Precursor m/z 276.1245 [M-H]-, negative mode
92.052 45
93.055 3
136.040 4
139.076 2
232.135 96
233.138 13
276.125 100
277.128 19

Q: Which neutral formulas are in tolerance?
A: C15H19NO4 (+1.3 ppm), C13H21F2NOS (+2.1 ppm), C12H20FNO5 (-2.8 ppm), C16H15N5 (-3.5 ppm), C13H16FN5O (-7.6 ppm); 14 CHNOPSFCl formulas within 10 ppm
Q: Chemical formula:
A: C15H19NO4
Q: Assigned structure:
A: O=C(CCC1CCOCC1)Nc1ccc(C(=O)O)cc1
Q: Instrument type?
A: Bruker timsTOF Pro 2
Q: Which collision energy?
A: 20/40/60 eV combined
Q: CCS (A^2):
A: 176.8
